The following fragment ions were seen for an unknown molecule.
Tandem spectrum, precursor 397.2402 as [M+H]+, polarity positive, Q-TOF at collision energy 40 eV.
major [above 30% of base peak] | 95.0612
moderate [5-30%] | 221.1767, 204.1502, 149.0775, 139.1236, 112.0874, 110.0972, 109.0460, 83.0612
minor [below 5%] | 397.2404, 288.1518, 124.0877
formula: C23H29FN4O
smiles: Cn1ccnc1CN(C(=O)C1CC(c2ccc(F)cc2)C1)C1CC12CCNCC2
